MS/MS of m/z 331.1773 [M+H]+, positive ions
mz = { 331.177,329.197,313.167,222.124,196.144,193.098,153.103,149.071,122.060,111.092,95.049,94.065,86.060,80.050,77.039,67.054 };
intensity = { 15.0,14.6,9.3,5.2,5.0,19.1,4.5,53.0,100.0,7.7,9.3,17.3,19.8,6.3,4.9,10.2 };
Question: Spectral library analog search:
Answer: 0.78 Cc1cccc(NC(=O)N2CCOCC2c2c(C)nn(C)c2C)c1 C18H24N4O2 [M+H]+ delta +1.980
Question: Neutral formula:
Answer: C17H22N4O3
Question: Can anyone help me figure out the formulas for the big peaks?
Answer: 313.167 C17H21N4O2+, 193.098 C10H13N2O2+, 149.071 C8H9N2O+, 122.060 C7H8NO+, 111.092 C6H11N2+, 94.065 C6H8N+, 80.050 C5H6N+, 67.054 C5H7+
Question: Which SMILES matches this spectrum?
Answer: CC1Cc2c(nn(C)c2C(=O)NCc2ncoc2C2CC2)C(C)O1
Question: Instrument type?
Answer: Bruker timsTOF Pro 2
Question: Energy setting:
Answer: 20/40/60 eV combined
Question: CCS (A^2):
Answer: 185.5
